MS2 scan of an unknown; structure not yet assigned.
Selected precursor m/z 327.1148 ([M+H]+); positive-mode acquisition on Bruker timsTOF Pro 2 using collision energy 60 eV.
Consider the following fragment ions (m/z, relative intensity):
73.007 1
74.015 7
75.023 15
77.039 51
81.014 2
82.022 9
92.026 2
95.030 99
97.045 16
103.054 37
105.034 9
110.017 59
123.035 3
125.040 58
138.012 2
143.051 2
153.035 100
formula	C18H15FN2O3
smiles	COc1ccc(C(=O)NCc2ncc(-c3ccccc3)o2)cc1F
